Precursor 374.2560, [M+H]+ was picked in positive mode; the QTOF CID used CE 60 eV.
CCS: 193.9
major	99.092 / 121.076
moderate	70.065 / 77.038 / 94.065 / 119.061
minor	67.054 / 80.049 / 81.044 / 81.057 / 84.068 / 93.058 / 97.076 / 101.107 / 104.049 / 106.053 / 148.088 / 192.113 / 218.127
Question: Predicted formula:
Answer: C20H31N5O2
Question: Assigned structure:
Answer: O=C(CN1CCN(C(=O)C2CCc3cn[nH]c3C2)CC1)NC1CCCCC1
Question: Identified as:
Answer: N-cyclohexyl-2-[4-(4,5,6,7-tetrahydro-1H-indazole-6-carbonyl)piperazin-1-yl]acetamide
